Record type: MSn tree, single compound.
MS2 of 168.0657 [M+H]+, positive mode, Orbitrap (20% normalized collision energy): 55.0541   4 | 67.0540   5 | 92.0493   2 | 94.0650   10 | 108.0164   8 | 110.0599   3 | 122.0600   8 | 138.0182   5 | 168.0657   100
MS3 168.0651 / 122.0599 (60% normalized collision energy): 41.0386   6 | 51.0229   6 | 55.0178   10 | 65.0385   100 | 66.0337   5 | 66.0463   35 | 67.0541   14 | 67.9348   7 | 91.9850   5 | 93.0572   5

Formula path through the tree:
C8H10NO3+, minus CH2O2 gives C7H8NO+
{"formula": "C8H9NO3", "smiles": "O=C(O)c1coc(CC2CC2)n1"}
